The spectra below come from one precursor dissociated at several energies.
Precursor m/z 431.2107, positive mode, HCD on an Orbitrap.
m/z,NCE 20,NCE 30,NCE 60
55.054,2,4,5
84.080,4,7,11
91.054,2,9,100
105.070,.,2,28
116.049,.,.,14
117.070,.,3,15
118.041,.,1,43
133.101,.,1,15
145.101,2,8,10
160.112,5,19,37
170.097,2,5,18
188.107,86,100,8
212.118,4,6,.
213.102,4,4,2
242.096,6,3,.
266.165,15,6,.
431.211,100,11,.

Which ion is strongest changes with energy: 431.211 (C22H31N4O3S+) at the low end, 91.054 (C7H7+) at the high end.
1. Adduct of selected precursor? [M+H]+
2. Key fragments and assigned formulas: 266.165 C17H20N3+, 188.107 C12H14NO+, 170.097 C12H12N+, 160.112 C11H14N+, 116.049 C8H6N+, 91.054 C7H7+, 84.080 C5H10N+
3. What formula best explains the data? C22H30N4O3S
4. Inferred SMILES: Cc1nn(Cc2ccc(C(=O)NCC3CC3)cc2)c(C)c1S(=O)(=O)N1CCCCC1
5. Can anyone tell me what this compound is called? N-(CYCLOPROPYLMETHYL)-4-{[3,5-DIMETHYL-4-(PIPERIDINE-1-SULFONYL)-1H-PYRAZOL-1-YL]METHYL}BENZAMIDE
